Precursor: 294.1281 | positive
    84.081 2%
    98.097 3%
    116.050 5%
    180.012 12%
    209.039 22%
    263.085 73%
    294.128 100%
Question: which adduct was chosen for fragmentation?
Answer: [M+H]+
Question: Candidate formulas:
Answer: C14H19N3O2S (+3.5 ppm), C16H20ClNO2 (+8.8 ppm), C11H15N7O3 (-9.6 ppm); 28 CHNOPSFCl formulas within 10 ppm
Question: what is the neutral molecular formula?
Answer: C14H19N3O2S
Question: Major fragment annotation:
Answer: 263.085 C13H15N2O2S+, 209.039 C9H9N2O2S+, 180.012 C8H6NO2S+, 116.050 C8H6N+
Question: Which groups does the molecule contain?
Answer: secondary amine, nitrile, sulfonamide, benzene ring, pyrrolidine
Question: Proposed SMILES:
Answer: C1(CNC)CCCN1S(=O)(=O)c1ccc(C#N)cc1C
Question: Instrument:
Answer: Bruker timsTOF Pro 2
Question: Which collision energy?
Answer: 20 eV
